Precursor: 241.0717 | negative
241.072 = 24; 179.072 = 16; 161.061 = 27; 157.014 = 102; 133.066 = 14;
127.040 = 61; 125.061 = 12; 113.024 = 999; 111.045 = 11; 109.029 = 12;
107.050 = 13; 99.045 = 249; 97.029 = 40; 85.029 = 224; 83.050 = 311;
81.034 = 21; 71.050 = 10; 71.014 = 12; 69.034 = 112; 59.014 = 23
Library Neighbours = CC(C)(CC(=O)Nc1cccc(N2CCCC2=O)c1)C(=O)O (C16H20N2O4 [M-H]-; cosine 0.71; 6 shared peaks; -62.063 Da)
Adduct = [M-H]-
Formula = C11H14O6
Fragments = 113.024 C5H5O3-, 99.045 C5H7O2-, 83.050 C5H7O-
Class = Organoheterocyclic compounds > Dihydrofurans > Furanones
Smiles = O1C2=C(C(=O)OC2(C)O)C(O)C(O)C1C=CC
Name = Massarilactone D
Reported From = Carpobrotus edulis
Instrument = Orbitrap ID-X
Collision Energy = 20% (normalized)
